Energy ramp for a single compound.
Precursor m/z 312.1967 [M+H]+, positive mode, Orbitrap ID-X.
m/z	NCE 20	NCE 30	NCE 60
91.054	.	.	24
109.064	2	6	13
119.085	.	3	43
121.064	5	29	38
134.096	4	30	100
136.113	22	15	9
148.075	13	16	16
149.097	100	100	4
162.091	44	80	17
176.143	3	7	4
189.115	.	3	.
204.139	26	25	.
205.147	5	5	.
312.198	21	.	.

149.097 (C10H13O+) rules the low-energy spectrum, and 134.096 (C9H12N+) rules the high-energy one.
Fragments: 204.139 C13H18NO+, 162.091 C10H12NO+, 149.097 C10H13O+, 148.075 C9H10NO+, 136.113 C9H14N+, 134.096 C9H12N+, 121.064 C8H9O+, 119.085 C9H11+
Formula: C20H25NO2
Smiles: CCC(Oc1cccc(C)c1)C(=O)Nc1c(C)cc(C)cc1C
Name: 2-(3-methylphenoxy)-N-(2,4,6-trimethylphenyl)butanamide
